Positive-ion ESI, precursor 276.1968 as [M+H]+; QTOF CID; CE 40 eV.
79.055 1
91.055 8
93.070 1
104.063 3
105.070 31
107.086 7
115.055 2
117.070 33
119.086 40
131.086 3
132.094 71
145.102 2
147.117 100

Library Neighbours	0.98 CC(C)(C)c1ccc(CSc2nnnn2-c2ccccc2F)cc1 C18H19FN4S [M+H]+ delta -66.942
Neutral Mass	275.1885
Formula	C17H25NO2
Smiles	CC(C)(C)c1ccc(CN2CCCC(C(=O)O)C2)cc1
Name	1-[(4-tert-butylphenyl)methyl]piperidine-3-carboxylic acid
